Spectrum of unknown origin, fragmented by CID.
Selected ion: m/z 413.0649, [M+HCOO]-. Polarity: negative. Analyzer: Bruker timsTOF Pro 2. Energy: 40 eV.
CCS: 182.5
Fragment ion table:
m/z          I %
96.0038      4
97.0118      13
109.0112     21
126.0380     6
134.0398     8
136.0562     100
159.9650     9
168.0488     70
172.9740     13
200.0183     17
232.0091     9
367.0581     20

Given [M+HCOO]-, one obtains M = 413.0649 - 44.9982 = 368.0667 Da.
Of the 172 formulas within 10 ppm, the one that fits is C16H17FN2O3S2 (+0.6 ppm, RDBE 9).
So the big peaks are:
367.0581 C16H16FN2O3S2-, loss of formic acid from the adduct (CH2O2)
200.0183 C8H7FNO2S-, loss of C9H11NO3S
172.9740 C6H5O2S2-, loss of C11H13FN2O3
168.0488 C8H10NOS-, loss of C9H8FNO4S
159.9650 C5H4O2S2-, loss of C12H14FN2O3
136.0562 C8H7FN-, loss of C9H11NO5S2
134.0398 C8H5FN-, loss of C9H13NO5S2
109.0112 C6H5S-, loss of C11H13FN2O5S
97.0118 C5H5S-, loss of C12H13FN2O5S
Correct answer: CC(=O)NCCc1ccc(S(=O)(=O)N2CCc3cc(F)ccc32)s1 with formula C16H17FN2O3S2
